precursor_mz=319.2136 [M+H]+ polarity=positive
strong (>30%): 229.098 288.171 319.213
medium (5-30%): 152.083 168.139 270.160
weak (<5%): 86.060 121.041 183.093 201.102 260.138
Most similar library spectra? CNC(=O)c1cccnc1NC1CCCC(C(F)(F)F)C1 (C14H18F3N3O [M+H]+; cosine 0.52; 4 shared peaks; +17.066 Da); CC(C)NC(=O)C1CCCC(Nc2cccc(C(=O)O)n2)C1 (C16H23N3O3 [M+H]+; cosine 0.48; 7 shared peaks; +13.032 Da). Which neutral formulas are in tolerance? C17H26N4O2 (+2.3 ppm), C15H31N2O3P (-2.8 ppm), C16H31ClN2O2 (-3.4 ppm), C17H34OS2 (+3.8 ppm), C10H23FN10O (+7.2 ppm); 13 CHNOPSFCl formulas within 10 ppm. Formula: C17H26N4O2. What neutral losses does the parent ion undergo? CH5N (methylamine) to 288.171. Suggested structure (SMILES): C1(Nc2ncccc2C(=O)NC)CCCC(C(=O)NC(C)C)C1. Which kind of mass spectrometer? Bruker timsTOF Pro 2. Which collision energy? 20 eV. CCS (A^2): 179.6.
